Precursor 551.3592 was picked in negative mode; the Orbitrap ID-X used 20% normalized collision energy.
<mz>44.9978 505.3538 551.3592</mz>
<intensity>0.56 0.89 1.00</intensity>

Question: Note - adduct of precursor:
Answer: [M+HCOO]-
Question: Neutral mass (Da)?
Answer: 506.3607
Question: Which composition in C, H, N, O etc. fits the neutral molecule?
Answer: C30H50O6
Question: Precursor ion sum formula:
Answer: C31H51O8-
Question: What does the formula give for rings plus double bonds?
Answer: 6
Question: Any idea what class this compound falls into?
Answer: Lipids and lipid-like molecules / Prenol lipids
Question: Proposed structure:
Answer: CC1(C)CC2C3=CCC4C5(C)CCC(O)C(C)(CO)C5CCC4(C)C3(C)CC(O)C2(CO)C(O)C1O
